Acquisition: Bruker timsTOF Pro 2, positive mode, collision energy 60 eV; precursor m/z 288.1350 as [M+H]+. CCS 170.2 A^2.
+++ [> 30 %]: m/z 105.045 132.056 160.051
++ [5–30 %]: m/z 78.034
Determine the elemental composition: C15H17N3O3
Q: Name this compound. methyl 2-(3-methylcyclobutaneamido)-1H-1,3-benzodiazole-4-carboxylate
Report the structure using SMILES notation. COC(=O)c1cccc2[nH]c(NC(=O)C3CC(C)C3)nc12
